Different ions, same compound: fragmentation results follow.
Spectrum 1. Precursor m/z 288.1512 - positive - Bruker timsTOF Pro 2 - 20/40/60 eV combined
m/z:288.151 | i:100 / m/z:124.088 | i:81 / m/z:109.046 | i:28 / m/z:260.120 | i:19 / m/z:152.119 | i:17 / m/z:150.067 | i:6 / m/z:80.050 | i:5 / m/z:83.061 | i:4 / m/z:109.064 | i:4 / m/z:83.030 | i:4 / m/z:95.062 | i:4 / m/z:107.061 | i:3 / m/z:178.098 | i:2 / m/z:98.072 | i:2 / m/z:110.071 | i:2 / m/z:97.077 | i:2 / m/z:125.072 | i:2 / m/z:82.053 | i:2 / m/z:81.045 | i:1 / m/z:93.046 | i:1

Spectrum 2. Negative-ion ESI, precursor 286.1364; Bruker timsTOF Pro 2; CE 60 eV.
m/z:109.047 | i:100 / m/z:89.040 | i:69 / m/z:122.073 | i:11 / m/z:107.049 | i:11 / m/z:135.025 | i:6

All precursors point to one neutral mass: 287.1439 from 288.1512 as [M+H]+, 287.1437 from 286.1364 as [M-H]-.
Question: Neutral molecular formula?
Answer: C16H18FN3O
Question: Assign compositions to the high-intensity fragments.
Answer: from the [M-H]- precursor, 135.025 C8H4FO-, 122.073 C6H8N3-, 109.047 C7H6F-
Question: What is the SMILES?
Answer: Cn1nc(C2CCC2)cc1NC(=O)Cc1cccc(F)c1
